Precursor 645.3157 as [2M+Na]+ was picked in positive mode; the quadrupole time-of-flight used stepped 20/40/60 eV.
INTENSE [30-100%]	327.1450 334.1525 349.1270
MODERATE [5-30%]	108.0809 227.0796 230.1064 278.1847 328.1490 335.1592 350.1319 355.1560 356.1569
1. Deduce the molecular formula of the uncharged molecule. C18H21N3O2
2. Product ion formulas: 334.1525 C18H21N3NaO2+, 227.0796 C11H12N2NaO2+, 108.0809 C7H10N+
3. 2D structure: n1(C)c(C)ccc1CNC(=O)c1ccc(NC(=O)C2CC2)cc1
4. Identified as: 4-cyclopropaneamido-N-[(1,5-dimethyl-1H-pyrrol-2-yl)methyl]benzamide
